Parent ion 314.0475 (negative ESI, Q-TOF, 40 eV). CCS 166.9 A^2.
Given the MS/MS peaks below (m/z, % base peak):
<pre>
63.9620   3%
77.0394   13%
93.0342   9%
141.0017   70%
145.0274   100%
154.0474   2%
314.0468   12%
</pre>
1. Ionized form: [M-H]-
2. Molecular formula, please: C14H12F3NO2S
3. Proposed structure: O=S(=O)(NCc1ccc(C(F)(F)F)cc1)c1ccccc1
4. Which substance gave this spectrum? N-{[4-(trifluoromethyl)phenyl]methyl}benzenesulfonamide
